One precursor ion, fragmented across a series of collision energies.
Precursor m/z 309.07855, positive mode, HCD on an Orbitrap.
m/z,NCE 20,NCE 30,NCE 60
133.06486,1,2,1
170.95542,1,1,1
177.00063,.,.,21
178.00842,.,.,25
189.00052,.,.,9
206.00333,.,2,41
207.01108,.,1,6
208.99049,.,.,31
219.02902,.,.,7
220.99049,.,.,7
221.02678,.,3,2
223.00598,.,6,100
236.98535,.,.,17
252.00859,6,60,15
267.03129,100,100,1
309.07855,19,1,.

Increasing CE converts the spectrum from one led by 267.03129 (C12H11O5S+) to one led by 223.00598 (C10H7O4S+).
Precursor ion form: [M+H]+. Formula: C15H16O5S. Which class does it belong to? Isothiochromenes. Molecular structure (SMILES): COc1ccc2cc(C(=O)OC(C)C)sc(=O)c2c1OC.
